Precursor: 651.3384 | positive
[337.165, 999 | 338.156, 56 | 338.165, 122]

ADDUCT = [2M+Na]+
NEUTRAL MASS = 314.1743
FORMULA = C17H22N4O2
FRAGMENTS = 337.165 C17H22N4NaO2+
INSTRUMENT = Bruker timsTOF Pro 2
COLLISION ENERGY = 20 eV
CCS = 240.4
